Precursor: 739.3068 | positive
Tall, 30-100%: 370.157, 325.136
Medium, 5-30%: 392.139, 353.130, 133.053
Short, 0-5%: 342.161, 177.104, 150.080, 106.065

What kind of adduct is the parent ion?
[2M+H]+
Formula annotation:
C20H20FN3O3
What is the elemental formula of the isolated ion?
C40H41F2N6O6+
Key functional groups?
amide, imide, aniline nitrogen, benzene ring, aryl fluoride
What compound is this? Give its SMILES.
NC(=O)Cc1ccc(NC2CC(=O)N(CCc3ccccc3F)C2=O)cc1
Name:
2-[4-({1-[2-(2-fluorophenyl)ethyl]-2,5-dioxopyrrolidin-3-yl}amino)phenyl]acetamide
MS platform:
Bruker timsTOF Pro 2
Energy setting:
20/40/60 eV combined
Collision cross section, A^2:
255.0
